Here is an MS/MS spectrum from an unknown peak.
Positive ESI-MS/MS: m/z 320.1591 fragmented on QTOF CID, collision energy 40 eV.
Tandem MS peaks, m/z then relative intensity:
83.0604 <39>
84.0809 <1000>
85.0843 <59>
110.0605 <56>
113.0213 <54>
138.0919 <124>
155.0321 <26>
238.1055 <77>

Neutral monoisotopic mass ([M+H]+): 320.1591 - 1.0073 = 319.1518 Da
30 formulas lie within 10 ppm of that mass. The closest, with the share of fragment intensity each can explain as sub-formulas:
C9H18FN9O3 +0.5 ppm, 96%
C14H20F3N3O2 +3.3 ppm, 96%
C12H17N9O2 +4.1 ppm, 96%
C16H21N3O4 -4.3 ppm, 96%
C11H21N5O6 +8.3 ppm, 96%
The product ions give C14H20F3N3O2 and C12H17N9O2 the same support; formula: C14H20F3N3O2 (+3.3 ppm, RDBE 5).
Main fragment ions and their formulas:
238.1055 C10H15F3NO2+, loss of C4H6N2
113.0213 C3H4F3O+, loss of C11H17N3O
110.0605 C6H8NO+, loss of C8H13F3N2O
84.0809 C5H10N+, loss of C9H11F3N2O2; tetrahydropyridinium (piperidine type)
83.0604 C4H7N2+, loss of C10H14F3NO2
Fragmentation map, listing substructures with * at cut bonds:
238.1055 *C1CCCN(C(=O)CCOCC(F)(F)F)C1
113.0213 *COCC(F)(F)F
110.0605 *C(=O)N1CCCC(*)C1
84.0809 *C1CCCN(*)C1
With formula C14H20F3N3O2, the structure that explains the spectrum is Cc1nccn1C1CCCN(C(=O)CCOCC(F)(F)F)C1.
